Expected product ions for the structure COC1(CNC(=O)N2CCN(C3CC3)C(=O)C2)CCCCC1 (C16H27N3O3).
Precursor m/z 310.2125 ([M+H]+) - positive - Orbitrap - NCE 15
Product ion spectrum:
95.0854;2.7 C7H11+, 113.1071;12.1 C6H13N2+, 141.1021;2.4 C7H13N2O+, 156.1130;6.2 C7H14N3O+, 184.1080;38.2 C8H14N3O2+, 250.1915;3.5 C14H24N3O+, 278.1863;100.0 C15H24N3O2+, 310.2124;4.7 C16H28N3O3+
